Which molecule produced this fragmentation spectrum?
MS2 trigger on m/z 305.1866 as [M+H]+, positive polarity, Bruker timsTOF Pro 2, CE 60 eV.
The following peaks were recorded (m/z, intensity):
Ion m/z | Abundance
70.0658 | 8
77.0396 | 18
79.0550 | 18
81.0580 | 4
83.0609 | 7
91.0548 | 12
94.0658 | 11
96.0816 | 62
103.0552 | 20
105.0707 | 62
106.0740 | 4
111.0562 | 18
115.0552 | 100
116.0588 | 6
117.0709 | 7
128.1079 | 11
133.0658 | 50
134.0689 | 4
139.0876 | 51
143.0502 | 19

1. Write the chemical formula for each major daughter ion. 143.0502 C10H7O+, 139.0876 C7H11N2O+, 133.0658 C9H9O+, 115.0552 C9H7+, 111.0562 C5H7N2O+, 105.0707 C8H9+, 103.0552 C8H7+, 96.0816 C6H10N+
2. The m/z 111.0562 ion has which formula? C5H7N2O+
3. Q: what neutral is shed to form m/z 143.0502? C7H18N2O2
4. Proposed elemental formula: C17H24N2O3
5. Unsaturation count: 7
6. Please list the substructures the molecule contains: amide, alcohol, methoxy, tertiary amine, benzene ring, pyrrolidine
7. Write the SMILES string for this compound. C(COC)N1CCC(NC(=O)C2(O)Cc3ccccc3C2)C1
8. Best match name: 2-hydroxy-N-[1-(2-methoxyethyl)pyrrolidin-3-yl]-2,3-dihydro-1H-indene-2-carboxamide
